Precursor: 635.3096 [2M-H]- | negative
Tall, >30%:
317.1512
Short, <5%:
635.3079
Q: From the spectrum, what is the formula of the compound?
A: C17H22N2O4
Q: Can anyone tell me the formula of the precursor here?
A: C34H43N4O8-
Q: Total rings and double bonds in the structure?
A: 8
Q: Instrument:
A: Bruker timsTOF Pro 2
Q: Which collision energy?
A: 20 eV
Q: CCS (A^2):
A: 250.2
